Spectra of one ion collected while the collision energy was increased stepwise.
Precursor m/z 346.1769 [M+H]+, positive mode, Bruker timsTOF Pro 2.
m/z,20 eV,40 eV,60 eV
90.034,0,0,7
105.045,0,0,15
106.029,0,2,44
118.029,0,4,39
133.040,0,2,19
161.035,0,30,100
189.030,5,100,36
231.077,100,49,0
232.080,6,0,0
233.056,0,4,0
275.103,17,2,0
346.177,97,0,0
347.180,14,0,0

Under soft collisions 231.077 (C12H11N2O3+) leads; under hard collisions 161.035 (C8H5N2O2+) leads.
Formula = C18H23N3O4
Smiles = CCC1CN(C(=O)c2ccc3c(=O)n(C(C)C)c(=O)[nH]c3c2)CCO1
